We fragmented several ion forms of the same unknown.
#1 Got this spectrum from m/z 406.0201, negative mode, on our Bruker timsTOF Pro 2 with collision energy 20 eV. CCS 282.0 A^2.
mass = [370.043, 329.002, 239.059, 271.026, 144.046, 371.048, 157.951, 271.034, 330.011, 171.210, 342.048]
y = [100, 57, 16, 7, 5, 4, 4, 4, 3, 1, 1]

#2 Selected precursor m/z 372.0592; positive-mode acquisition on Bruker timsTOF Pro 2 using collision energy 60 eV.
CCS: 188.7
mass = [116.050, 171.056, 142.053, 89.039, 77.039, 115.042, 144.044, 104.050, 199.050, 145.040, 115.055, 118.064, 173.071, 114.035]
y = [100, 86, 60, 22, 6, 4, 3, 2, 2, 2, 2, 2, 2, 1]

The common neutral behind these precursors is 371.0507 from 406.0201 as [M+Cl]-; 371.0519 from 372.0592 as [M+H]+.
formula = C16H13N5O2S2
fragments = from the [M+Cl]- precursor, 370.043 C16H12N5O2S2-
smiles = C=CCSc1nnc(NC(=O)c2nn(-c3ccccc3)ccc2=O)s1
name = 4-oxo-1-phenyl-N-[5-(prop-2-en-1-ylsulfanyl)-1,3,4-thiadiazol-2-yl]-1,4-dihydropyridazine-3-carboxamide
